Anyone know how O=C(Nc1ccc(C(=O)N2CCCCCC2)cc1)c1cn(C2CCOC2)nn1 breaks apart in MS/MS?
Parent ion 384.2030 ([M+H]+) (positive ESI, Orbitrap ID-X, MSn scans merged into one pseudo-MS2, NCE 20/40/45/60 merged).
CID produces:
BEGIN PEAKS
55.054=34.5
65.039=9.1
71.049=12.3
83.085=10.4
98.096=11.6
120.044=31.6
126.091=13.4
130.029=51.4
146.024=37.5
159.055=8.2
187.050=12.3
229.097=10.5
229.134=27.9
245.129=21.9
257.092=10.2
384.202=100.0
END PEAKS
